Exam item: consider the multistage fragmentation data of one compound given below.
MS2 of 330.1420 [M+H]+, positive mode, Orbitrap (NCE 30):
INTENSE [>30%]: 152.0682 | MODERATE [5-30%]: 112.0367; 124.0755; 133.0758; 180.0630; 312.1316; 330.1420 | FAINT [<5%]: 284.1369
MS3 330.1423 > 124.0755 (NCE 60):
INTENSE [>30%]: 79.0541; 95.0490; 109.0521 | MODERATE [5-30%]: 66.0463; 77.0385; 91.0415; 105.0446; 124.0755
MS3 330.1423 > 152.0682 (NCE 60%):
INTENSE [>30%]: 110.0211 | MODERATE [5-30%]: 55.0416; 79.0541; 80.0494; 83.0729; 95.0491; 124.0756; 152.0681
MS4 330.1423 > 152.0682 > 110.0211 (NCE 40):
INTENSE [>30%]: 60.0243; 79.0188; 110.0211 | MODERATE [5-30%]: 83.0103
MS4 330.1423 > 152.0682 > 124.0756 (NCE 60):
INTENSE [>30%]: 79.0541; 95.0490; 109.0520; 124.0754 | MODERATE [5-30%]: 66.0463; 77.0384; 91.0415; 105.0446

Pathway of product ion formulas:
C15H19F3N3O2+ -(C9H10N2O2)-> C6H9F3N+ -(C3H6)-> C3H3F3N+
{"formula": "C15H18F3N3O2", "smiles": "CCc1ccnc(C(=O)NC2CCCN(CC(F)(F)F)C2=O)c1"}
